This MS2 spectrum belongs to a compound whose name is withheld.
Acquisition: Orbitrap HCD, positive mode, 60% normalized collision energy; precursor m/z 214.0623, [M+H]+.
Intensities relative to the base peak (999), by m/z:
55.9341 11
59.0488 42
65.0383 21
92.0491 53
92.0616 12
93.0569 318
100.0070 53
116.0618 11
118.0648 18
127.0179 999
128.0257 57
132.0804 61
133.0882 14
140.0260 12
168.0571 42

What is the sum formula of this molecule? C10H12ClNO2. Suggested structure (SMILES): CC(C)(Nc1ccc(Cl)cc1)C(=O)O.
